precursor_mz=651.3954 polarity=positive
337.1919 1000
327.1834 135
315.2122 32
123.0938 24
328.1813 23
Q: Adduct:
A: [2M+Na]+
Q: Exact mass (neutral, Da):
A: 314.2028
Q: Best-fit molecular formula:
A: C16H30N2O2S
Q: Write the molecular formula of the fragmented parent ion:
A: C32H60N4NaO4S2+
Q: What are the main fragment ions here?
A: 337.1919 C16H30N2NaO2S+
Q: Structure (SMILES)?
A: C1CCC(SCC)CC1NC(=O)N1CCCC(COC)C1
Q: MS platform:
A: Bruker timsTOF Pro 2
Q: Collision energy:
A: 40 eV
Q: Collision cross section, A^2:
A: 253.4
